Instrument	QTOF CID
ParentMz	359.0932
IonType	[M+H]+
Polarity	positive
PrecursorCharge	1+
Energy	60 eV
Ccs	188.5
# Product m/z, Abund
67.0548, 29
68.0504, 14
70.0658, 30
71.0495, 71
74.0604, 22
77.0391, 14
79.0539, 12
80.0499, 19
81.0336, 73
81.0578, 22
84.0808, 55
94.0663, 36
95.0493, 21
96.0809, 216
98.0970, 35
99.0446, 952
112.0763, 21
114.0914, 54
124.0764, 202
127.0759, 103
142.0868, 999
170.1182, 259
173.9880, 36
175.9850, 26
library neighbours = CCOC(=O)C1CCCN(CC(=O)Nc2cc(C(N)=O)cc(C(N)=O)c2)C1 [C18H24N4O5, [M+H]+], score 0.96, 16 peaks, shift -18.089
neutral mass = 358.0851
formula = C16H20Cl2N2O3
precursor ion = C16H21Cl2N2O3+
fragments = 170.1182 C9H16NO2+, 142.0868 C7H12NO2+, 127.0759 C7H11O2+, 124.0764 C7H10NO+, 99.0446 C5H7O2+, 96.0809 C6H10N+, 81.0336 C5H5O+, 71.0495 C4H7O+
smiles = CCOC(=O)C1CCCN(CC(=O)Nc2cc(Cl)ccc2Cl)C1
name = ethyl 1-{[(2,5-dichlorophenyl)carbamoyl]methyl}piperidine-3-carboxylate
